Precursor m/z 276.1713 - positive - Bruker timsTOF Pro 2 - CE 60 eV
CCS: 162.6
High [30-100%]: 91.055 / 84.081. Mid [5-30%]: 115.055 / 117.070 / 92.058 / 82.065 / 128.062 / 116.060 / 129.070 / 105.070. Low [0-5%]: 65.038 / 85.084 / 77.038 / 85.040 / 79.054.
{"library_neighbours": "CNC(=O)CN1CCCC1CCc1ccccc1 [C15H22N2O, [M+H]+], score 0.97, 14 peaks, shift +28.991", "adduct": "[M+H]+", "neutral_mass": "275.1634", "formula": "C15H21N3O2", "fragments": "115.055 C9H7+; 91.055 C7H7+; 84.081 C5H10N+", "smiles": "NC(=O)NC(=O)CN1CCCC1CCc1ccccc1"}
